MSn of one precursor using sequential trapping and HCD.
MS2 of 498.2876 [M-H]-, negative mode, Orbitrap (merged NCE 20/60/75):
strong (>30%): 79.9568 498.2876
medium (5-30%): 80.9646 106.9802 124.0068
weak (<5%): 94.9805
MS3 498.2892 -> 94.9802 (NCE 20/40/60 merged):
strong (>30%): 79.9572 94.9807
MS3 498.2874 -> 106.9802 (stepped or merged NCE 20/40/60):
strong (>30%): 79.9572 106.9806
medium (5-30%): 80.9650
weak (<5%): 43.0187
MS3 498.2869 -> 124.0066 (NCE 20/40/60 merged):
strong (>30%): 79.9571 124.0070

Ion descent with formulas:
C26H44NO6S- -(C25H41NO3)-> CH3O3S-
C26H44NO6S- -(C24H41NO3)-> C2H3O3S-
C26H44NO6S- -(C24H38O3)-> C2H6NO3S-
Neutral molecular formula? C26H45NO6S
Which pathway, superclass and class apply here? Terpenoids; Steroids
Q: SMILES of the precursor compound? CC(CCC(=O)NCCS(=O)(=O)O)C1CCC2C3C(O)CC4CC(O)CCC4(C)C3CCC12C
